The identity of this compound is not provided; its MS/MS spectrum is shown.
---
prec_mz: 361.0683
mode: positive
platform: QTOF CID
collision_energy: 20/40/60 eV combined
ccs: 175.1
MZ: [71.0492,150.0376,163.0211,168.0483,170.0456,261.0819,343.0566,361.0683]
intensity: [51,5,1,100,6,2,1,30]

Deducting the [M+H]+ adduct from the precursor gives 361.0683 - 1.0073 = 360.0610 Da.
A 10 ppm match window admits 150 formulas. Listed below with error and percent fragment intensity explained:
C10H13F4N4O4P -0.1 ppm, 100%
C10H14F2N2O10 -1.7 ppm, 100%
C17H16N2O3S2 +2.2 ppm, 100%
Explained-intensity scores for C17H16N2O3S2 and C10H14F2N2O10 are indistinguishable; the molecular formula is C17H16N2O3S2 (+2.2 ppm, RDBE 11).
Major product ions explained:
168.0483 C8H10NOS+, loss of C9H7NO2S
150.0376 C8H8NS+, loss of C9H9NO3S
71.0492 C4H7O+, loss of C13H10N2O2S2
Each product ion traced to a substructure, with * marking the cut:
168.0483 *Cc1csc(C2CCCO2)n1
71.0492 *C1CCCO1
With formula C17H16N2O3S2, the structure that explains the spectrum is c1csc(Oc2ccc(OCc3csc(C4CCCO4)n3)cc2)n1.
